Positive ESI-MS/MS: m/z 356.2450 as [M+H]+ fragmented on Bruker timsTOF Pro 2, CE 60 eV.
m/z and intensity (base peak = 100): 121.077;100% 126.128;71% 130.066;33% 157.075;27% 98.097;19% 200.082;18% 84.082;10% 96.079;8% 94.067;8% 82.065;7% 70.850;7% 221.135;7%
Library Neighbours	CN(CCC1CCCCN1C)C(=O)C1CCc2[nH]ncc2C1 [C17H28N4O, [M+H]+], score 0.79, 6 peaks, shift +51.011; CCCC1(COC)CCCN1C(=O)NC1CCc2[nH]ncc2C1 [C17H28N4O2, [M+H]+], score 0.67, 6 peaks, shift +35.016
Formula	C20H29N5O
Fragments	200.082 C11H10N3O+, 157.075 C10H9N2+, 126.128 C8H16N+, 121.077 C7H9N2+, 98.097 C6H12N+
Smiles	CCN1CCC(N(C)C(=O)NCc2ccccc2-n2ccnc2)C(C)C1
